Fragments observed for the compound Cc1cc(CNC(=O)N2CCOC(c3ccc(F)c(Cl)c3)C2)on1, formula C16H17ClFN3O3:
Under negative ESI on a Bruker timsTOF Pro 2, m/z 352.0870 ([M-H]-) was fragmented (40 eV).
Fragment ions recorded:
s (> 30 %): m/z 96.010,171.002 [C8H5ClFO-],184.033 [C9H8ClFN-]
m (5–30 %): m/z 84.046 [C4H6NO-],128.989,146.042 [C9H5FN-],148.056 [C9H7FN-],156.986 [C7H3ClFO-],158.061 [C10H8NO-],185.017 [C9H7ClFO-],214.045 [C10H10ClFNO-]
w (≤ 5 %): m/z 155.007 [C8H5ClF-],170.015
